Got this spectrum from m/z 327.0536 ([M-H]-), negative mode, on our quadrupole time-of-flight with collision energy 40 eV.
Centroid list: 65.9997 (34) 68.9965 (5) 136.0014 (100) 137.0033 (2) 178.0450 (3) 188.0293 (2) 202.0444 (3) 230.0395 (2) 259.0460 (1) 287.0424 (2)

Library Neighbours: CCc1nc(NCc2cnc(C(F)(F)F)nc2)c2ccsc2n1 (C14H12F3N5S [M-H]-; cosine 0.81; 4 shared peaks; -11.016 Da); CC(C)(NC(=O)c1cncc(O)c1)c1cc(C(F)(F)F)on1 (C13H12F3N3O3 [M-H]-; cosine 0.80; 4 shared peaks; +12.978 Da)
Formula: C13H11F3N4OS
Precursor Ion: C13H10F3N4OS-
Smiles: c12ncnc(NCc3cc(C(F)(F)F)on3)c1c(C)c(C)s2
Name: 5,6-dimethyl-N-{[5-(trifluoromethyl)-1,2-oxazol-3-yl]methyl}thieno[2,3-d]pyrimidin-4-amine
